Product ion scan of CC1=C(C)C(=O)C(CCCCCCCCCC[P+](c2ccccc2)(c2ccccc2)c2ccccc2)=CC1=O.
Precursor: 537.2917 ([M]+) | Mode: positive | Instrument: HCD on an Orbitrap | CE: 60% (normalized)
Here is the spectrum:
m/z & int [%] & Ion \\
108.0118 & 15 &  \\
151.0751 & 7 & C9H11O2+ \\
183.0355 & 20 & C12H8P+ \\
184.0425 & 5 & C12H9P+ \\
185.0511 & 17 & C12H10P+ \\
199.0665 & 29 & C13H12P+ \\
261.0821 & 15 & C18H14P+ \\
262.0902 & 100 & C18H15P+ \\
263.0975 & 30 & C18H16P+ \\
275.0984 & 58 & C19H16P+ \\
289.1141 & 78 & C20H18P+ \\
303.1282 & 5 & C21H20P+ \\
317.1458 & 9 & C22H22P+ \\
331.1607 & 13 & C23H24P+ \\
345.1770 & 18 & C24H26P+ \\
359.1916 & 16 & C25H28P+ \\
387.2246 & 12 & C27H32P+ \\
537.2904 & 10 & C36H42O2P+ \\
